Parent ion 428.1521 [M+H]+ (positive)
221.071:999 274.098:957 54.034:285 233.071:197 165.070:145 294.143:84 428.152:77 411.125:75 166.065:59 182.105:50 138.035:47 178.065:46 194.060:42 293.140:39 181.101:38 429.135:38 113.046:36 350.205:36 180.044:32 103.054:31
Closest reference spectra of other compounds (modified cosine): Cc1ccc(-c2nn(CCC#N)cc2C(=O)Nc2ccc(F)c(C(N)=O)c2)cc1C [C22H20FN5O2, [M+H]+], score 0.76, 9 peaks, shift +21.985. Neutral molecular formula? C24H18FN5O2. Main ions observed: 411.125 C24H16FN4O2+; 274.098 C17H12N3O+; 233.071 C15H9N2O+; 221.071 C14H9N2O+; 178.065 C13H8N+; 138.035 C7H5FNO+; 54.034 C3H4N+. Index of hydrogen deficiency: 18. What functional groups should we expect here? amide; nitrile; benzene ring; pyrazole; aryl fluoride. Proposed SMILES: N#CCCn1cc(C(=O)Nc2ccc(F)c(C(N)=O)c2)c(-c2cccc3ccccc23)n1. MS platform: Orbitrap ID-X. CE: stepped or merged NCE 20/30/60.
